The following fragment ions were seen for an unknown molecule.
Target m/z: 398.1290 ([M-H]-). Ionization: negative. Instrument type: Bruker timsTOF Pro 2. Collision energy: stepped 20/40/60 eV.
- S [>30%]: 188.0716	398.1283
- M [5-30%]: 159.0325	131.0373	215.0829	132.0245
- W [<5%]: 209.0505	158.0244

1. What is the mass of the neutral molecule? 399.1365
2. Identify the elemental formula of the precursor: C19H20N5O3S-
3. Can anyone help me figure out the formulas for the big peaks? 215.0829 C12H11N2O2-
4. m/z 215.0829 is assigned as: C12H11N2O2-
5. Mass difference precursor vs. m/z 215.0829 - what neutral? C7H9N3OS
6. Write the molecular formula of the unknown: C19H21N5O3S
7. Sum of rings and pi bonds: 12
8. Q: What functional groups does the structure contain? amide, benzene ring
9. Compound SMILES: C(C)Oc1ccc(-n2ccc(=O)c(C(=O)Nc3nnc(CC(C)C)s3)n2)cc1
